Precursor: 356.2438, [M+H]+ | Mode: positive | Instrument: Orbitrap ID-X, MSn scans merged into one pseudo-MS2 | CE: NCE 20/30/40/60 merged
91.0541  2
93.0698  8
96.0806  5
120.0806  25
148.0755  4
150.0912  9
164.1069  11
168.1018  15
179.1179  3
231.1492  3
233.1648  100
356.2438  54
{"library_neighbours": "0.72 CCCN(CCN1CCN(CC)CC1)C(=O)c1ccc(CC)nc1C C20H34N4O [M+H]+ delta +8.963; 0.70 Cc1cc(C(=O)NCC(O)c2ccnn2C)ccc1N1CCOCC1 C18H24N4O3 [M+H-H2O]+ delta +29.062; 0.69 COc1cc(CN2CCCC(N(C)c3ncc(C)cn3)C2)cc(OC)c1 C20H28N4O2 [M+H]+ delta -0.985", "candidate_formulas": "C20H37NS2 (-0.6 ppm), C20H29N5O (-1.9 ppm), C13H34N5O4P (+4.7 ppm); 10 CHNOPSFCl formulas within 5 ppm", "formula": "C20H29N5O", "groups": "methoxy; tertiary amine; pyridine; piperidine; pyrimidine", "smiles": "O(C)c1c(C)cnc(CN2CCCC(N(C)c3ncc(C)cn3)C2)c1C"}
